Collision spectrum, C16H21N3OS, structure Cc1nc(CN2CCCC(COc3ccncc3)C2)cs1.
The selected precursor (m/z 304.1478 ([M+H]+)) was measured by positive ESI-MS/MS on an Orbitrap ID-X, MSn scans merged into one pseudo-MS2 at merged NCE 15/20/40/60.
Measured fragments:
- [44.9794 25]
- [70.9949 55]
- [112.0215 71]
- [130.0322 6]
- [155.0637 8]
- [209.1108 100]
- [304.1480 7]
